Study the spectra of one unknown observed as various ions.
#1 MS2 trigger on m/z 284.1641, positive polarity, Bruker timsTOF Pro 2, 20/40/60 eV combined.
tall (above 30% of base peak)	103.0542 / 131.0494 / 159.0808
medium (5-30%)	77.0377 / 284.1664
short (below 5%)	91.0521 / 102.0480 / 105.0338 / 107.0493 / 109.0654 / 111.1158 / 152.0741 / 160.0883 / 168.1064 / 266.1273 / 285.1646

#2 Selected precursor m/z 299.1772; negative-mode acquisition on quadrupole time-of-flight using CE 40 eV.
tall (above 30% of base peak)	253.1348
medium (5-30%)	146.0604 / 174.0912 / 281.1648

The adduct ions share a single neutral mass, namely 300.1834 from 284.1641 as [M+H-NH3]+, 300.1845 from 299.1772 as [M-H]-.
Q: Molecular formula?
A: C18H24N2O2
Q: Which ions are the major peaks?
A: from the [M+H-NH3]+ precursor, 159.0808 C11H11O+; 131.0494 C9H7O+; 105.0338 C7H5O+; 103.0542 C8H7+; 77.0377 C6H5+
Q: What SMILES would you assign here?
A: NC(=O)C1CCCC(NC(=O)c2ccc(C3CCC3)cc2)C1
